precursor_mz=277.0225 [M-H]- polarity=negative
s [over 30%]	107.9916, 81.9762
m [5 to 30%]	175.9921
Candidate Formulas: C12H16Cl2OS (-0.4 ppm), C11H10N4OS2 (+0.6 ppm), C13H11ClN2OS (+6.2 ppm), C10H7ClN6O2 (-7.6 ppm); 55 CHNOPSFCl formulas within 10 ppm
Formula: C11H10N4OS2
Precursor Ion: C11H9N4OS2-
Smiles: CCCc1nnc(NC(=O)c2sccc2C#N)s1
Name: 3-cyano-N-(5-propyl-1,3,4-thiadiazol-2-yl)thiophene-2-carboxamide
Instrument: Bruker timsTOF Pro 2
Collision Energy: 40 eV
Ccs: 164.5
